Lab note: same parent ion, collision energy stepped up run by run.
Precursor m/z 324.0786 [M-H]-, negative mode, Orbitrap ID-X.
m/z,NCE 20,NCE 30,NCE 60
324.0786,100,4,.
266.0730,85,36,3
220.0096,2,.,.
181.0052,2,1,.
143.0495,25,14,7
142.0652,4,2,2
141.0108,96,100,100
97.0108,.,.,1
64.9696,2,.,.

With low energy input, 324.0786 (C19H15ClNO2-) is the prominent product ion; with high energy input, 141.0108 (C7H6ClO-) is.
{"fragments": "266.0730 C17H13ClN-, 141.0108 C7H6ClO-", "formula": "C19H16ClNO2", "name": "2-(4-chloro-2-methylphenoxy)-N-(2-naphthyl)acetamide", "smiles": "Cc1cc(Cl)ccc1OCC(=O)Nc1ccc2ccccc2c1"}
